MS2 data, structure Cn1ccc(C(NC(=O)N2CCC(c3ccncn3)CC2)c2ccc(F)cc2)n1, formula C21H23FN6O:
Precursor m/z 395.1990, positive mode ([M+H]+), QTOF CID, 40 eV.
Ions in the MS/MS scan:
148.057  7, 162.071  8, 172.055  6 C11H7FN+, 174.060  5 C10H7FN2+, 189.082  100 C11H10FN2+
